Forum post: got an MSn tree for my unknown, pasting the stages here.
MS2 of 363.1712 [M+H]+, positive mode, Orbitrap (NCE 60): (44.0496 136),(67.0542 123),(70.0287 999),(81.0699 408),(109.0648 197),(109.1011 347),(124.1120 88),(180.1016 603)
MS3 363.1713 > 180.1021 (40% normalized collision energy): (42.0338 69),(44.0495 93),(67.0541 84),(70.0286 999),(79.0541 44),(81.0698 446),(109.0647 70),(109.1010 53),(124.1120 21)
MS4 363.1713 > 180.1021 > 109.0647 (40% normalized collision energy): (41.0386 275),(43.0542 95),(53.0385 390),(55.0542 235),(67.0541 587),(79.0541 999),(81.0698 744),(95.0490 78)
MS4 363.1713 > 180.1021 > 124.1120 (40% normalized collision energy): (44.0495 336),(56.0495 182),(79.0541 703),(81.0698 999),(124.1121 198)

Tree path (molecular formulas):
C19H24FN2O4+ -(C9H10FNO2)-> C10H14NO2+ -(C3H5NO)-> C7H9O+
C19H24FN2O4+ -(C9H10FNO2)-> C10H14NO2+ -(C2O2)-> C8H14N+
- Molecular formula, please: C19H23FN2O4
- Structure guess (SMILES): CCOc1cc(F)ccc1NC(=O)C(C)N1C(=O)C2CCCCC2C1=O
